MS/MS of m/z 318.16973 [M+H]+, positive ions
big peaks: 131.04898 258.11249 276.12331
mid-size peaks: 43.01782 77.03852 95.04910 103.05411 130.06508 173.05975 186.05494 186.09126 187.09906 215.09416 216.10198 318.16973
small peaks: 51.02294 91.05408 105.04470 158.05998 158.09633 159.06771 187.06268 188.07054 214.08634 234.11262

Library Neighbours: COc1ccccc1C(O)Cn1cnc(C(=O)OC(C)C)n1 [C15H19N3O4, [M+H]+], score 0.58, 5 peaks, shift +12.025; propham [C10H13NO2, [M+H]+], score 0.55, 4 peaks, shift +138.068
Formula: C18H23NO4
Precursor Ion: C18H24NO4+
Fragments: 276.12331 C15H18NO4+, 258.11249 C15H16NO3+, 131.04898 C9H7O+
Neutral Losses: C3H6 (propene) to 276.12331
Diagnostic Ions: 77.03852 = phenyl
Smiles: CC(=O)C1=C(O)C(=O)N(CCCOC(C)C)C1c1ccccc1
Name: 4-acetyl-3-hydroxy-1-(3-isopropoxypropyl)-5-phenyl-1,5-dihydro-2H-pyrrol-2-one
Instrument: Orbitrap ID-X, MSn scans merged into one pseudo-MS2
Collision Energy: stepped or merged NCE 15/20/40/60
